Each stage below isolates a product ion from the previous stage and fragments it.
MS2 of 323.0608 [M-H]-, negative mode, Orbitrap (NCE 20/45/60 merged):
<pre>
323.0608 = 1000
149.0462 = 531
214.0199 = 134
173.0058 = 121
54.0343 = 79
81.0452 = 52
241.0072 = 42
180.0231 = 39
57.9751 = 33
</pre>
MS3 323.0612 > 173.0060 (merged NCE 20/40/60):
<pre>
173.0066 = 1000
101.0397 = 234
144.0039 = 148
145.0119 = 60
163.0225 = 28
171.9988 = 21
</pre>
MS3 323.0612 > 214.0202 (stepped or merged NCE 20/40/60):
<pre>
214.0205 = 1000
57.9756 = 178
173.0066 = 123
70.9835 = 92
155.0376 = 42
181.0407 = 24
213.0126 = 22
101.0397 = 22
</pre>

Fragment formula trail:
C16H11N4O2S- -(C5H5N2O)-> C11H6N2OS-
Q: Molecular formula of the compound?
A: C16H12N4O2S
Q: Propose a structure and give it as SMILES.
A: Cn1nccc1C(=O)Nc1nc(-c2cc3ccccc3o2)cs1
